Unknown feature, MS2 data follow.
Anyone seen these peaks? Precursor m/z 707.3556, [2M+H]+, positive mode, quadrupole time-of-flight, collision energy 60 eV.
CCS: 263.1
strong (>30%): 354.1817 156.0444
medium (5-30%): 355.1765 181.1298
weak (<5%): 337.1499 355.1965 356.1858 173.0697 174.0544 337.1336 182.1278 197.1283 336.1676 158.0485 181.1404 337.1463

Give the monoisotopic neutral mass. 353.1739
Assign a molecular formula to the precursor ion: C40H47N6O6+
What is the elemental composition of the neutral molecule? C20H23N3O3
Annotated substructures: amide, benzene ring, pyridine, piperidine
Structure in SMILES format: O=C(c1cncc2ccccc12)N1CCC(C2OCCC2C(N)=O)CC1
Annotated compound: (2R,3S)-2-[1-(isoquinoline-4-carbonyl)piperidin-4-yl]oxolane-3-carboxamide
